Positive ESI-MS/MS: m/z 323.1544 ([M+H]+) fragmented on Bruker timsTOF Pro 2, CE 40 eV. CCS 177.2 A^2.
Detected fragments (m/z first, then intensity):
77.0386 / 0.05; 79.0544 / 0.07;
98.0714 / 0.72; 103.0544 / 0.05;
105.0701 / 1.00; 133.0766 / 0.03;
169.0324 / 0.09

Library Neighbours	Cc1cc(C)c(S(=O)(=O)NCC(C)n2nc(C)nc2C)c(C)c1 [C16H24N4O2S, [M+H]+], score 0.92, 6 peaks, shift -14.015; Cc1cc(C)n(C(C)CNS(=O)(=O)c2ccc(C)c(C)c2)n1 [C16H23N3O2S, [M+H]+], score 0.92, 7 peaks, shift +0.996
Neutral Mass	322.1463
Formula	C15H22N4O2S
Diagnostic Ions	77.0386 = phenyl
Smiles	Cc1nc(C)n(C(C)CNS(=O)(=O)c2ccc(C)c(C)c2)n1
